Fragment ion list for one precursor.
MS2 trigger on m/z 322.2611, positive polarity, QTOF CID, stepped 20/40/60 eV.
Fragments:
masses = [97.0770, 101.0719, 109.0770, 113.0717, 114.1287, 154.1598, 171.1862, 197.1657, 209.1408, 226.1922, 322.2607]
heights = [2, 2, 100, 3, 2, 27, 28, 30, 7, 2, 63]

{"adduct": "[M+H]+", "neutral_mass": "321.2529", "precursor_ion": "C17H32N5O+", "fragments": "209.1408 C10H17N4O+; 197.1657 C11H21N2O+; 171.1862 C10H23N2+; 154.1598 C10H20N+; 109.0770 C6H9N2+", "formula": "C17H31N5O", "rdbe": "5", "groups": "tertiary amine; urea; piperidine; pyrazole", "name": "3-[(1,5-dimethyl-1H-pyrazol-4-yl)methyl]-1-[1-(3,5-dimethylpiperidin-1-yl)propan-2-yl]urea", "smiles": "CC1CC(C)CN(CC(C)NC(=O)NCc2cnn(C)c2C)C1"}
